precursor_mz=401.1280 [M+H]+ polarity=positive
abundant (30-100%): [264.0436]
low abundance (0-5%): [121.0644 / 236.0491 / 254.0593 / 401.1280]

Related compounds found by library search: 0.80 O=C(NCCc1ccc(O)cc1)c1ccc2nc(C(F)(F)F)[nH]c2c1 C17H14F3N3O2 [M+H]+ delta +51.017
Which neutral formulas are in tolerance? C19H20N4O4S (+0.5 ppm), C21H21ClF4O (-2.5 ppm), C17H27Cl2FO5 (-3.1 ppm); 91 CHNOPSFCl formulas within 5 ppm
Which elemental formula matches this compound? C19H20N4O4S
What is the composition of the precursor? C19H21N4O4S+
Peak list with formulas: 264.0436 C11H10N3O3S+
Structure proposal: COc1cccc(CNC(=O)Cn2ncc3c(c2=O)N(C2CC2)C(=O)CS3)c1
Which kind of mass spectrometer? Orbitrap ID-X
CE: NCE 15%
